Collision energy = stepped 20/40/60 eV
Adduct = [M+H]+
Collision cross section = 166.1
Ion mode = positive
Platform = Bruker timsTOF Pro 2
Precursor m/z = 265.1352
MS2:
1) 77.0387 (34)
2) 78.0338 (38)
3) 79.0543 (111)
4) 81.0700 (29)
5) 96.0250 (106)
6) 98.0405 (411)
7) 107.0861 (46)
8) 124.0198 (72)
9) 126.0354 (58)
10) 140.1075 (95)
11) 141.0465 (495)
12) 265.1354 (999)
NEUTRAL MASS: 264.1274
FORMULA: C14H17FN2O2
RDBE: 7
SMILES: O=C(NC1C2CCC(C2)C1CO)c1cncc(F)c1
